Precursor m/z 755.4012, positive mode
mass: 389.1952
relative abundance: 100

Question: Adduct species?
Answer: [2M+Na]+
Question: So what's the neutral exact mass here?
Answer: 366.2056
Question: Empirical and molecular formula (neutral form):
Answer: C21H26N4O2
Question: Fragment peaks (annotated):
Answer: 389.1952 C21H26N4NaO2+
Question: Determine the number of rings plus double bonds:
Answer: 11
Question: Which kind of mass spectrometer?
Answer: Bruker timsTOF Pro 2
Question: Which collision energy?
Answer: 60 eV
Question: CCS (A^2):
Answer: 271.5
